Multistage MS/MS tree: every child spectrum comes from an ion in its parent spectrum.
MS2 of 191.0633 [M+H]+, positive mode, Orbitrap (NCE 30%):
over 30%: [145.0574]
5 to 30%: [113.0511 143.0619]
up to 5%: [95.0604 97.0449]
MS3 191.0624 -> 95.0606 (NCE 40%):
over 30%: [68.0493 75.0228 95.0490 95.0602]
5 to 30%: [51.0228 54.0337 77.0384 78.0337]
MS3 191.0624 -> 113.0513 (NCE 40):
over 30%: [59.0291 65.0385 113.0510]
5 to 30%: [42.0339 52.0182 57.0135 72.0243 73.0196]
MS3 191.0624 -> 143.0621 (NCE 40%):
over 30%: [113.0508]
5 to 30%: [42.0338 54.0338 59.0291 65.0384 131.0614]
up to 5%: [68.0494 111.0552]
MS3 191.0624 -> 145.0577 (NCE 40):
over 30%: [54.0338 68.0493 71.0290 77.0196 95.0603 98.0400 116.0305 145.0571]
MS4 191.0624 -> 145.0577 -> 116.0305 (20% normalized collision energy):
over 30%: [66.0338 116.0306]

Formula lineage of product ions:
C7H9F2N2O2+ -(C2H2F2O2)-> C5H7N2+
C7H9F2N2O2+ -(C2H3FO2)-> C5H6FN2+
C7H9F2N2O2+ -(CH2O2)-> C6H7F2N2+ -(CH3N)-> C5H4F2N+
1. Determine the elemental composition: C7H8F2N2O2
2. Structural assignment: C(F)(F)c1cc(C)nn1CC(=O)O
